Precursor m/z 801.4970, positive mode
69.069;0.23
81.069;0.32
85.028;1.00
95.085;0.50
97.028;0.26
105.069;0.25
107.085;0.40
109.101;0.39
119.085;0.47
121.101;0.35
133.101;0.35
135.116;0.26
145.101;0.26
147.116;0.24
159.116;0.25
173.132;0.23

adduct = [M+H]+
formula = C42H72O14
name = Mogroside IIA1
smiles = C(CC(C)C1CCC2(C)C3CC=C4C(CCC(O)C4(C)C)C3(C)C(O)CC12C)C(OC1OC(COC2OC(CO)C(O)C(O)C2O)C(O)C(O)C1O)C(C)(C)O
instrument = Orbitrap ID-X
collision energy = 60% (normalized)
